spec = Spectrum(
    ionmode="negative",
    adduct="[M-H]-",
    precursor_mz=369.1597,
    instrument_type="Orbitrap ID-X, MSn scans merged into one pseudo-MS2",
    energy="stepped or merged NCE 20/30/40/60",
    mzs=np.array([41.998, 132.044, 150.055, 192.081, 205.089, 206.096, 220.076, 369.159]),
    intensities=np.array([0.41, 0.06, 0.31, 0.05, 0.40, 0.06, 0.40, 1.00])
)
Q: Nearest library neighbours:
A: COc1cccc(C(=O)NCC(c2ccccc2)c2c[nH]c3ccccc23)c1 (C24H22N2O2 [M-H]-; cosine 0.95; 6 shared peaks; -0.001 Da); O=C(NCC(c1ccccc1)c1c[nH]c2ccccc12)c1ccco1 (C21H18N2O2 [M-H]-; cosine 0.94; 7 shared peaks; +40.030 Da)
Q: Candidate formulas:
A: C15H28ClFN2O5 (-0.3 ppm), C24H22N2O2 (-3.1 ppm), C16H24ClFN6O (-3.9 ppm); 37 CHNOPSFCl formulas within 5 ppm
Q: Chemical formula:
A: C24H22N2O2
Q: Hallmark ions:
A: 41.998 = cyanate
Q: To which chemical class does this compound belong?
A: Organoheterocyclic compounds / Indoles and derivatives
Q: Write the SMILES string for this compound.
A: O=C(NCC(c1ccccc1)c1c[nH]c2ccccc12)c1ccccc1OC
